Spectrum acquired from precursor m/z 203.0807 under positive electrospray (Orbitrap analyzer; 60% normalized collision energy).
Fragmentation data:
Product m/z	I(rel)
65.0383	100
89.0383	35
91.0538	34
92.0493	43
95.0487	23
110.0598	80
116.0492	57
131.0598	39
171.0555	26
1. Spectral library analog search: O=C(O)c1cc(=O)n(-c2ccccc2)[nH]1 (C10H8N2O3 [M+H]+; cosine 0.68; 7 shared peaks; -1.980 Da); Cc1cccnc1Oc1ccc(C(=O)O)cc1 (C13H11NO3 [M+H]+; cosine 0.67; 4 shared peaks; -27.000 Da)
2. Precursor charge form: [M+H-H2O]+
3. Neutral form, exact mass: 220.0848
4. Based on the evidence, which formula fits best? C11H12N2O3
5. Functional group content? carboxylic acid, lactam, pyridine
6. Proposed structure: O=C(O)C1CC(=O)N(Cc2ccccn2)C1
